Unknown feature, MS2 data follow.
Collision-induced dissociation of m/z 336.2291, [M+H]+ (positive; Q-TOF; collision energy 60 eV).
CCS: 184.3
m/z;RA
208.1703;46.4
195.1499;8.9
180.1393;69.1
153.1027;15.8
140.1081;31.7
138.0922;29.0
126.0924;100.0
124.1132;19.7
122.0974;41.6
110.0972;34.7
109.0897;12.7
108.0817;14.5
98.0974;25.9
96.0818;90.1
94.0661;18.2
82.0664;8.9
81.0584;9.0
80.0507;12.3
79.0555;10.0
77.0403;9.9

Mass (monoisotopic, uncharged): 335.2209. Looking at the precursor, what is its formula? C18H30N3O3+. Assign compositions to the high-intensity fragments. 208.1703 C13H22NO+; 180.1393 C11H18NO+; 140.1081 C8H14NO+; 138.0922 C8H12NO+; 126.0924 C7H12NO+; 122.0974 C8H12N+; 110.0972 C7H12N+; 96.0818 C6H10N+. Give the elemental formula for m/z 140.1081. C8H14NO+. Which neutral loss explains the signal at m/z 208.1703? C5H8N2O2. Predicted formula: C18H29N3O3. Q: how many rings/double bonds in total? 6. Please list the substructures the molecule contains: alcohol; tertiary amine; piperidine. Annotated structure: C1CC(COCCN2CCCC(O)(Cc3nc(C4CC4)no3)C2)C1.
